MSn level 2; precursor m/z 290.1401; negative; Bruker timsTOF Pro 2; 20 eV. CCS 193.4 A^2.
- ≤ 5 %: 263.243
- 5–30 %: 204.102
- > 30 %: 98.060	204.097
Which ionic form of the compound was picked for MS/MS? [M-H]-
What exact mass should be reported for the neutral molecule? 291.1471
What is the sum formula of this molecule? C16H21NO4
Compound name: 4-(4-{[(2-methylcyclopropyl)formamido]methyl}phenoxy)butanoic acid
SMILES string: CC1CC1C(=O)NCc1ccc(OCCCC(=O)O)cc1
